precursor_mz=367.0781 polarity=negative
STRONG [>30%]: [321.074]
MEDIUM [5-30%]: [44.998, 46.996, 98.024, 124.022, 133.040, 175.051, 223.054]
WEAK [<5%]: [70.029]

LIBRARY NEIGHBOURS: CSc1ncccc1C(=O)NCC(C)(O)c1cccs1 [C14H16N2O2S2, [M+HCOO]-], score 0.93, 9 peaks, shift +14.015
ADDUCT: [M+HCOO]-
NEUTRAL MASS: 322.0810
FORMULA: C15H18N2O2S2
FRAGMENTS: 321.074 C15H17N2O2S2-, 223.054 C10H11N2O2S-, 133.040 C7H5N2O-, 98.024 C4H4NO2-, 46.996 CH3S-
NEUTRAL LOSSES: CH2O2 (formic acid from the adduct) to 321.074
SMILES: CSc1ncccc1C(=O)NCC(C)(O)Cc1ccsc1
INSTRUMENT: Orbitrap ID-X
COLLISION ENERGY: NCE 15/20/60 merged
